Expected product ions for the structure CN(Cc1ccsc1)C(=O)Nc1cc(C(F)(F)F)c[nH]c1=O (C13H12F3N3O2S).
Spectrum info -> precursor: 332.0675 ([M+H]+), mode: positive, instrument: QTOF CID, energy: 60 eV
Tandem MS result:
97.0112: 1.000 = C5H5S+
159.0170: 0.108 = C6H2F3N2+
149.0328: 0.104 = C5H4F3N2+
205.0229: 0.089
129.0260: 0.045 = C5H3F2N2+
187.0121: 0.038 = C7H2F3N2O+
Collision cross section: 164.2
